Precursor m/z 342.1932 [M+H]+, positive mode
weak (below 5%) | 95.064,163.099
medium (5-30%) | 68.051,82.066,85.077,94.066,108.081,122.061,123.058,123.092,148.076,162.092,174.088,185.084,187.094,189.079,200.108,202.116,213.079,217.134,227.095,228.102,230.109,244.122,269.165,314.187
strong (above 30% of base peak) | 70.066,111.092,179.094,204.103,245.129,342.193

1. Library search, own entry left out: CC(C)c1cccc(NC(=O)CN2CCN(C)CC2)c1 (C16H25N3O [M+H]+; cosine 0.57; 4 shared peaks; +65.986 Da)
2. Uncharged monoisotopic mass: 341.1852
3. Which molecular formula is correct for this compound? C18H23N5O2
4. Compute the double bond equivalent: 10
5. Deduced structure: Cc1cc(C)c2c(c1)N(C(=O)c1nnn(C3CCNC3)c1C)CCO2
6. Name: 6,8-dimethyl-4-[5-methyl-1-(pyrrolidin-3-yl)-1H-1,2,3-triazole-4-carbonyl]-3,4-dihydro-2H-1,4-benzoxazine
7. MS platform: Bruker timsTOF Pro 2
8. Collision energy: stepped 20/40/60 eV
9. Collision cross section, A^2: 181.9
